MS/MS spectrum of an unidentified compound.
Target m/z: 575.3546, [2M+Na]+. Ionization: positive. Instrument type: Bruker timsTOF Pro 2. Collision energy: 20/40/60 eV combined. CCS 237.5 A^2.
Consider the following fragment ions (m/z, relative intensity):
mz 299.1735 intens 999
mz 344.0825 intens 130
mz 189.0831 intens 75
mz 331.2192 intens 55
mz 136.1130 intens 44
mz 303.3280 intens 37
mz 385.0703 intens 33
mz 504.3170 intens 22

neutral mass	276.1838
formula	C16H24N2O2
groups	alcohol; urea; benzene ring
smiles	CCc1ccc(CNC(=O)NC2CCC(CO)C2)cc1
